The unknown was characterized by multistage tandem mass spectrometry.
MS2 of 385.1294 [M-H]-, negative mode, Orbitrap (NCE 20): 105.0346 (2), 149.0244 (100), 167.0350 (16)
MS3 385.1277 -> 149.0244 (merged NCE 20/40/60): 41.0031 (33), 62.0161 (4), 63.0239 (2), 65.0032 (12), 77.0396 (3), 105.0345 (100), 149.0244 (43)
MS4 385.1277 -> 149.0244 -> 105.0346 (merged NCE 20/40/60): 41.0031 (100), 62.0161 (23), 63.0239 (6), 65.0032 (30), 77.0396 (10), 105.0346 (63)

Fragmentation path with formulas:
C21H21O7- -(C13H16O4)-> C8H5O3- -(CO2)-> C7H5O-
What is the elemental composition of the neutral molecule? C21H22O7
What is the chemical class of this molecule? Benzoic acids and derivatives
Which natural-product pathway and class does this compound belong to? Polyketides > Chromanes
Structure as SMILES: CC=CC1=CC2=CC(=O)C(C)(O)C(OC(=O)c3c(C)cc(O)cc3O)C2CO1
Which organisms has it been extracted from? Talaromyces pinophilus, Penicillium aculeatum
